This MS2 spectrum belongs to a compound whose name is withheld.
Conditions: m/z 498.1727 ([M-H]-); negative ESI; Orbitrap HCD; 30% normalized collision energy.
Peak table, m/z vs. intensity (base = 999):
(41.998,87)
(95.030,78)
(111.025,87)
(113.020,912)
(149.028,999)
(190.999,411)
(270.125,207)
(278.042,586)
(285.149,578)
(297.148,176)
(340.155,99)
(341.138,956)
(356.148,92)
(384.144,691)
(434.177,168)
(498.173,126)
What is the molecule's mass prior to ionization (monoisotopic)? 499.1806
Assign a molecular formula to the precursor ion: C27H26F2NO6-
What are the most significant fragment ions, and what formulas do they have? 384.144 C21H22NO6-; 149.028 C8H4FNO-; 113.020 C6H3F2-
Determine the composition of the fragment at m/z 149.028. C8H4FNO-
Q: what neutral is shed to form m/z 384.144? C6H4F2
Which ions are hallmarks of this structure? 41.998 = cyanate
Molecular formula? C27H27F2NO6
Calc. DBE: 14
What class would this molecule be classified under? Amino acids, peptides, and analogues
Which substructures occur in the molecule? carboxylic acid, amide, methoxy, benzene ring, aryl fluoride
Proper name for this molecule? Firategrast
SMILES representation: CCOCc1cc(OC)c(-c2ccc(CC(NC(=O)c3c(F)cccc3F)C(=O)O)cc2)c(OC)c1
